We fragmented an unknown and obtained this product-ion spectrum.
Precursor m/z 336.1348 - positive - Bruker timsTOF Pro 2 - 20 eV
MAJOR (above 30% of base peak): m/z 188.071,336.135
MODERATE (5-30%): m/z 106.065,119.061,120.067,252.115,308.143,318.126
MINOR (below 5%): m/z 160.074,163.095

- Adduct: [M+H-CH3OH]+
- Neutral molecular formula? C20H21N3O4
- Can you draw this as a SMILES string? c1ccc(NC(=O)CCC(=O)N2CC(=O)Nc3ccccc32)cc1COC
